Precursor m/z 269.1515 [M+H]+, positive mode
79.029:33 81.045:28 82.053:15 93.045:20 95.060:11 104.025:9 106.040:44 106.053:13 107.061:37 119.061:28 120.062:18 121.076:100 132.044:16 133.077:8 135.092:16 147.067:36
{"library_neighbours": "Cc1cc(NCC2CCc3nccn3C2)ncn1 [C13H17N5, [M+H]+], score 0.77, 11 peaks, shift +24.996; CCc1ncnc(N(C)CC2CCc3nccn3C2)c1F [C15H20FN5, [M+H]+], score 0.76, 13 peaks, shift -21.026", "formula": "C14H16N6", "fragments": "147.067 C7H7N4+; 121.076 C7H9N2+; 107.061 C6H7N2+; 106.040 C5H4N3+; 79.029 C4H3N2+", "smiles": "CN(CC1CCc2nccn2C1)c1nccnc1C#N", "instrument": "Bruker timsTOF Pro 2", "collision_energy": "60 eV", "ccs": "158.8"}
